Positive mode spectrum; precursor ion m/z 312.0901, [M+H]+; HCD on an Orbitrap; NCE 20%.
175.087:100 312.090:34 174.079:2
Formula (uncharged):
C17H14ClN3O
Compound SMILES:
CCc1nc2ccccc2c(=O)n1N=Cc1ccc(Cl)cc1
